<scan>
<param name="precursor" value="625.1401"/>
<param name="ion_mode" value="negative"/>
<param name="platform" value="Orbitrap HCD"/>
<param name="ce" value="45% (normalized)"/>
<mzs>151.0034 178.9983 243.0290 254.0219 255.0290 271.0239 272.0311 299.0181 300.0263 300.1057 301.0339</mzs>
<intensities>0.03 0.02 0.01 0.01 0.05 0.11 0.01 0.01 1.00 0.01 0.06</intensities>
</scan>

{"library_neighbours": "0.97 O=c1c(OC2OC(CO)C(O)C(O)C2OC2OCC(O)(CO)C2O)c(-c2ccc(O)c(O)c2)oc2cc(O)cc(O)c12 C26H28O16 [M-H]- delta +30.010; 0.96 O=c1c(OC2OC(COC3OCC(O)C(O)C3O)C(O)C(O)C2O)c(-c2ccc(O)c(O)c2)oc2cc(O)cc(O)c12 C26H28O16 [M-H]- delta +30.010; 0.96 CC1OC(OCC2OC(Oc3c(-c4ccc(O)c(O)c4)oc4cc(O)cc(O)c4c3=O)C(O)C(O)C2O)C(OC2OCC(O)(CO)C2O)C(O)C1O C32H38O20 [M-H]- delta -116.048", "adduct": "[M-H]-", "candidate_formulas": "C24H33ClF6N2O4S2 (-0.1 ppm), C18H27ClF4N8O10 (-0.2 ppm), C27H30O17 (-1.5 ppm), C21H27F4N8O6PS (+4.1 ppm), C22H31Cl2F2N8O5P (-4.2 ppm); 565 CHNOPSFCl formulas within 5 ppm", "formula": "C27H30O17", "class": "Flavonoid glycosides", "np_class": "Shikimates and Phenylpropanoids > Flavonoids", "groups": "phenol, alcohol, glycoside, benzene ring", "smiles": "O=c1c(OC2OC(CO)C(O)C(O)C2OC2OC(CO)C(O)C(O)C2O)c(-c2ccc(O)c(O)c2)oc2cc(O)cc(O)c12", "name": "Baimaside"}
